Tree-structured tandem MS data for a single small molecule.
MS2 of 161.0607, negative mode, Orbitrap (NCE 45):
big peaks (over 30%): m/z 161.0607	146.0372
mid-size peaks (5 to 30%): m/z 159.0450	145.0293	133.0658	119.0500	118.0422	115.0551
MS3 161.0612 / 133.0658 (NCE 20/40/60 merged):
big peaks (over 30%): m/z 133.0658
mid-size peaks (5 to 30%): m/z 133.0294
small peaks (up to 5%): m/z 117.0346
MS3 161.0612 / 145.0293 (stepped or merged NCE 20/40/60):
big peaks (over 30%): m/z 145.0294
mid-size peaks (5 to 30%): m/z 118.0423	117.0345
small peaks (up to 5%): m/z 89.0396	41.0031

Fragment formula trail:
C10H9O2-, minus CO gives C9H9O-
C10H9O2-, minus CH4 gives C9H5O2-
ADDUCT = [M-H]-
FORMULA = C10H10O2
CLASS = Tetralins
NAME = 5-Hydroxy-1-tetralone
SMILES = O=C1CCCc2c(O)cccc21
